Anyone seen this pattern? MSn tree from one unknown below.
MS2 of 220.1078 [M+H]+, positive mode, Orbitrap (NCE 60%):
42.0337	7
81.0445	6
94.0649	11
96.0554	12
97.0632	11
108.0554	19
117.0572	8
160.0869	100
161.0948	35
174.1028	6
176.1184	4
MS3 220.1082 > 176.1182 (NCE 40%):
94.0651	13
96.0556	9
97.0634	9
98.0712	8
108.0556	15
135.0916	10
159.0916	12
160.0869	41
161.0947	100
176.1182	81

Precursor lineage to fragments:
C11H14N3O2+ -(CO2)-> C10H14N3+
1. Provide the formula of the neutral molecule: C11H13N3O2
2. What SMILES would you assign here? Cc1cc(C(=O)O)c(C)n1-c1ccn(C)n1
